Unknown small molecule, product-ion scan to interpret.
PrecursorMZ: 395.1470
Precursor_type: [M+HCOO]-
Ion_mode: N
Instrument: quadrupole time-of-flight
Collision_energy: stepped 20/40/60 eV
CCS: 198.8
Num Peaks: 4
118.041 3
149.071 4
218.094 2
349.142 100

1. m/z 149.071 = C8H9N2O-
2. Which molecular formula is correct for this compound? C18H18N6O2
3. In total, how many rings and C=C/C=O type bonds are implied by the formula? 13
4. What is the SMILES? N#Cc1cnccc1N1CC(N2CC(c3nc(C4CC4)no3)CC2=O)C1
5. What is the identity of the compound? 4-{3-[4-(3-cyclopropyl-1,2,4-oxadiazol-5-yl)-2-oxopyrrolidin-1-yl]azetidin-1-yl}pyridine-3-carbonitrile
